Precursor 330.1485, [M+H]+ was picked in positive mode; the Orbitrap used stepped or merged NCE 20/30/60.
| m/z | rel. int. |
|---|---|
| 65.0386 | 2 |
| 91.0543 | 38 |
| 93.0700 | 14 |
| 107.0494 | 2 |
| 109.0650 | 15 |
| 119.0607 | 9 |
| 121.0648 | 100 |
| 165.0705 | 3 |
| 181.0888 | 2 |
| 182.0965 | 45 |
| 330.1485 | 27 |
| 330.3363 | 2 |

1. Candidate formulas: C14H29ClFNS2 (-0.5 ppm), C22H19NO2 (-1.1 ppm), C14H21ClFN5O (-2.0 ppm), C15H19N7S (-3.2 ppm); 24 CHNOPSFCl formulas within 5 ppm
2. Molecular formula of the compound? C22H19NO2
3. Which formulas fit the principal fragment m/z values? 182.0965 C13H12N+, 165.0705 C13H9+, 121.0648 C8H9O+, 109.0650 C7H9O+, 93.0700 C7H9+, 91.0543 C7H7+
4. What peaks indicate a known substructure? 91.0543 = benzyl/tropylium
5. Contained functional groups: amide, methoxy, benzene ring
6. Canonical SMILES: c1(OC)ccccc1CC(=O)Nc1ccc2c(c1)Cc1ccccc1-2
